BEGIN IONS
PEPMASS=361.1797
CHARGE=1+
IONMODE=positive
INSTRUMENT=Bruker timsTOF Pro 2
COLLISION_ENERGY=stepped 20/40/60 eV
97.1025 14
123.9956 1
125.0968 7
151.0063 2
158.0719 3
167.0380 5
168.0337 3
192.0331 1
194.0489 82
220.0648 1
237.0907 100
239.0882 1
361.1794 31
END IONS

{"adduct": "[M+H]+", "formula": "C19H25ClN4O", "smiles": "Cc1nc(N2CCN(C(=O)CC3CCCCC3)CC2)c(Cl)cc1C#N"}
